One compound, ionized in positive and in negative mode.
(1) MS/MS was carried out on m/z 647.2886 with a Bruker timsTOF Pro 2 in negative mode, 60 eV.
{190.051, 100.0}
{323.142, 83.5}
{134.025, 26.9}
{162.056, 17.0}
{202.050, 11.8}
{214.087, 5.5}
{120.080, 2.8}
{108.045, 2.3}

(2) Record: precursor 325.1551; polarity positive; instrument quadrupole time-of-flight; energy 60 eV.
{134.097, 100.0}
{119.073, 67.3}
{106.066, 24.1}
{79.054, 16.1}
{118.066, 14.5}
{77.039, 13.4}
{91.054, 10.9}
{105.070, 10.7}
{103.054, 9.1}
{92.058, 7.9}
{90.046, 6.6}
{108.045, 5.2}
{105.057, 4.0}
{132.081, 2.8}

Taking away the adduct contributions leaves 324.1479 from 647.2886 as [2M-H]-, 324.1478 from 325.1551 as [M+H]+.
formula	C19H20N2O3
fragments	from the [M+H]+ precursor, 134.097 C9H12N+; 119.073 C8H9N+; 118.066 C8H8N+; 106.066 C7H8N+; 79.054 C6H7+
smiles	CCc1ccc(N2CC(C(=O)Nc3ccc(O)cc3)CC2=O)cc1
